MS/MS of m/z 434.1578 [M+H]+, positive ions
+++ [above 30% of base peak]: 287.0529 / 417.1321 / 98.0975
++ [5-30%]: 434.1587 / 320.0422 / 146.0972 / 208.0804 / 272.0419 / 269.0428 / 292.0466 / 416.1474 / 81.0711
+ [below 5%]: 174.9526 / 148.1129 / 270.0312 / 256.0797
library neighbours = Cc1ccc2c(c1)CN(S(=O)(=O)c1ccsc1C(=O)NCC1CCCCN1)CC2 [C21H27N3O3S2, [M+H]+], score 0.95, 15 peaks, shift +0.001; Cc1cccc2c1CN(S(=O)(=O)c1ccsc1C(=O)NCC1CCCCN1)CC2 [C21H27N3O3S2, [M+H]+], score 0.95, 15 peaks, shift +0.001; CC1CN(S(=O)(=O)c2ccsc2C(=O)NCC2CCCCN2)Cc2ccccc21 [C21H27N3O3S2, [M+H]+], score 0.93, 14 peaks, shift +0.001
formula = C21H27N3O3S2
fragments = 417.1321 C21H25N2O3S2+, 416.1474 C21H26N3O2S2+, 320.0422 C15H14NO3S2+, 292.0466 C14H14NO2S2+, 272.0419 C11H14NO3S2+, 208.0804 C11H14NOS+, 146.0972 C10H12N+, 98.0975 C6H12N+
smiles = Cc1ccc2c(c1)CCN(S(=O)(=O)c1ccsc1C(=O)NCC1CCCCN1)C2
instrument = Bruker timsTOF Pro 2
collision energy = 40 eV
ccs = 197.2
